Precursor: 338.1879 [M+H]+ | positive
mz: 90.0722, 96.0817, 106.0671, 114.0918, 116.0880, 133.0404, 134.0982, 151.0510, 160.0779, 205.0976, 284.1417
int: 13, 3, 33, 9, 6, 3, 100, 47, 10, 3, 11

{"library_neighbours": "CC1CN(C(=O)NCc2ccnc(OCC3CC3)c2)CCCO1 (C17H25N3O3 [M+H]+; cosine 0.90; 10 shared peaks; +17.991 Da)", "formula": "C17H24FN3O3", "precursor_ion": "C17H25FN3O3+", "rdbe": "7", "smiles": "O=C(NCc1ccnc(OC2CCC2)c1)N1CCCOC(CF)C1", "instrument": "Bruker timsTOF Pro 2", "collision_energy": "40 eV", "ccs": "174.9"}
